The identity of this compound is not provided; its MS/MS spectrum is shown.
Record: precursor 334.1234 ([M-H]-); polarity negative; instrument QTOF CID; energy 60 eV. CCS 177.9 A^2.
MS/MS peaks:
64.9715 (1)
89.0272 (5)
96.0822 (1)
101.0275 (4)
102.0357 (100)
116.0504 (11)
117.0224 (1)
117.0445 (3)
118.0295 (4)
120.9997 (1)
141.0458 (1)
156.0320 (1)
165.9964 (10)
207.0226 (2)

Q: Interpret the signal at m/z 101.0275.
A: C7H3N-
Q: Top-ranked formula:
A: C16H21N3O3S
Q: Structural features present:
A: amide; nitrile; sulfonamide; benzene ring; piperidine
Q: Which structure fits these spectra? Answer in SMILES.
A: CC(NS(=O)(=O)c1cccc(C#N)c1)C(=O)N1CCCCC1C
